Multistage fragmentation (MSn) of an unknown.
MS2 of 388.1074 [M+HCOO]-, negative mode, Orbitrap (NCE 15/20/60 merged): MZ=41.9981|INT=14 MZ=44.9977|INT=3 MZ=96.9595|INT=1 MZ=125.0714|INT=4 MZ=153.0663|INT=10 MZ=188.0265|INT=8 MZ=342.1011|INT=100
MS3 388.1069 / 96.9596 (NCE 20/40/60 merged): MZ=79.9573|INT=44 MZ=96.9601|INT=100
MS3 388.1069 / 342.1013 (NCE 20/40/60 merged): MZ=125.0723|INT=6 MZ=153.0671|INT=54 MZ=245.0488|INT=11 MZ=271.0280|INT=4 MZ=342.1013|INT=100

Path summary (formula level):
C19H19ClN3O4-, minus CH2O2 gives C18H17ClN3O2-
1. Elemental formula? C18H18ClN3O2
2. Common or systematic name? 2-{[5-(4-chlorophenyl)pyridin-3-yl]formamido}-N-(cyclopropylmethyl)acetamide
3. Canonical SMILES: O=C(CNC(=O)c1cncc(-c2ccc(Cl)cc2)c1)NCC1CC1
